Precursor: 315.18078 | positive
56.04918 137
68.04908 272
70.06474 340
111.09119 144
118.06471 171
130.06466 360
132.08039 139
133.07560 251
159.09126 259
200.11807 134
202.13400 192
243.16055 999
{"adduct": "[M+H]+", "formula": "C17H22N4O2", "precursor_ion": "C17H23N4O2+", "rdbe": "9", "groups": "carbamate, benzene ring, piperazine, pyrazole", "smiles": "CCOC(=O)N1CCN(c2cc(C)nn2-c2ccccc2)CC1", "instrument": "Orbitrap ID-X", "collision_energy": "NCE 60%"}
